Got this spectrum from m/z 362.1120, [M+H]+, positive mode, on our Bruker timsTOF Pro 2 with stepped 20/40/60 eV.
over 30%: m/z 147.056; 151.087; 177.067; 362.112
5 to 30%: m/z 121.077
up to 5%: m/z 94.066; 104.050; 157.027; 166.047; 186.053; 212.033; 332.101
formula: C18H14F3N3O2
smiles: c12cc(NC(=O)c3cc4ccc(C(F)(F)F)cc4[nH]3)cnc1CCOC2
